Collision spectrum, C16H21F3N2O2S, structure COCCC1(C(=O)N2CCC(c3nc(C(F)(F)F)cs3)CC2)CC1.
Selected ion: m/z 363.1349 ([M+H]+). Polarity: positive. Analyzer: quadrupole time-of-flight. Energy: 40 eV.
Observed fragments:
65.039:4[C5H5+] 67.054:29[C5H7+] 85.065:100[C5H9O+] 95.049:20[C6H7O+] 127.076:20[C7H11O2+] 178.123:6[C11H16NO+] 220.041:7[C9H9F3NS+] 331.109:27[C15H18F3N2OS+]
CCS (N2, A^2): 179.1
